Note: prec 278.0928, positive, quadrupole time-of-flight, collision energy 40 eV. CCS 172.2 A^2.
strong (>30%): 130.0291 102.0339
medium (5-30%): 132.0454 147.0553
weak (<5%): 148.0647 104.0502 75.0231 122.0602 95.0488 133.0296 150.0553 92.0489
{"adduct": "[M+H]+", "formula": "C16H11N3O2", "smiles": "N#Cc1ccc(C(=O)Nc2ccc3c(c2)CC(=O)N3)cc1"}
